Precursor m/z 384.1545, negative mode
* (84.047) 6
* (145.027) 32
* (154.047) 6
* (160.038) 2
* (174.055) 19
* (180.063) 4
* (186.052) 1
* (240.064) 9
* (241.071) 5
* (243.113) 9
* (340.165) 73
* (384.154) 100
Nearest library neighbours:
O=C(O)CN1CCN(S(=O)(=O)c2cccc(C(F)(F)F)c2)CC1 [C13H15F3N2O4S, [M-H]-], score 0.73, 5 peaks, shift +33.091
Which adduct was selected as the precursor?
[M-H]-
Predicted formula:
C18H22F3N3O3
Note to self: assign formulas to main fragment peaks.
340.165 C17H21F3N3O-; 243.113 C14H15N2O2-; 240.064 C12H9F3NO-; 174.055 C8H7F3N-; 145.027 C7H4F3-
Write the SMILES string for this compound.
CN1CCN(c2ccc(C(F)(F)F)cc2CNC(=O)C2(C(=O)O)CC2)CC1
Instrument:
Bruker timsTOF Pro 2
Energy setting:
stepped 20/40/60 eV
CCS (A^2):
190.2
